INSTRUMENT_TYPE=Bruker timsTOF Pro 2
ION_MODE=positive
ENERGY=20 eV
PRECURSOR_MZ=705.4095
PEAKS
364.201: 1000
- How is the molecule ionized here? [2M+Na]+
- Candidate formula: C20H27N3O2
- Assigned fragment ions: 364.201 C20H27N3NaO2+
